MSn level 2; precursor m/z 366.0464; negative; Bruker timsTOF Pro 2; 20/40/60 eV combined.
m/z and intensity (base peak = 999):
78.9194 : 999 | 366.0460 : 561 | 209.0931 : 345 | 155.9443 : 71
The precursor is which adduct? [M-H]-
What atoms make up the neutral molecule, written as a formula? C15H18BrN3O3
Identify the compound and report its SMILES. O=C(NC1CCN(C2CCOCC2)C1=O)c1ccncc1Br
